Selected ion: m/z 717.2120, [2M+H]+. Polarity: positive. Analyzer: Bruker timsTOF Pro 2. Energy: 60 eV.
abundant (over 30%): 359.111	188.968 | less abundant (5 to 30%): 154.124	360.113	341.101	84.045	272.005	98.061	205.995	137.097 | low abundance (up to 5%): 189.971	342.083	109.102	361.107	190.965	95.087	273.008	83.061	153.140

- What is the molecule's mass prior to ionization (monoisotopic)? 358.1021
- Molecular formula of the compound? C15H22N2O4S2
- Structure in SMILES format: CC(C)(C)C1NC(=O)CCC1NC(=O)c1cc(S(C)(=O)=O)cs1
